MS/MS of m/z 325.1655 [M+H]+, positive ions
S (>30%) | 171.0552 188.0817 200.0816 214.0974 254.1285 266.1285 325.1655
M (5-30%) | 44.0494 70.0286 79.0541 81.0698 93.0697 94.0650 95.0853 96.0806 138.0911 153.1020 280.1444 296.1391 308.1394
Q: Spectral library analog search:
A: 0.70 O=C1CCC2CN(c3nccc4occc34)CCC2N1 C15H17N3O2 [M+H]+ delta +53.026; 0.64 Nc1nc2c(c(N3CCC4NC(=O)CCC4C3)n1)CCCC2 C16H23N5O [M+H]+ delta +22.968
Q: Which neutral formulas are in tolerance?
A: C18H20N4O2 (-1.2 ppm), C10H22ClFN8O (-2.1 ppm), C13H23F3N4S (-4.1 ppm); 19 CHNOPSFCl formulas within 5 ppm
Q: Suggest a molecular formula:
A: C18H20N4O2
Q: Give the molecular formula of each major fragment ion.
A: 266.1285 C16H16N3O+; 200.0816 C11H10N3O+; 188.0817 C10H10N3O+
Q: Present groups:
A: lactam, benzene ring, piperidine, pyrimidine
Q: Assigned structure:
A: c1cc(Oc2ccccc2)nc(N2CCCC3(CNC(=O)C3)C2)n1
Q: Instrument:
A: Orbitrap ID-X
Q: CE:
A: NCE 45
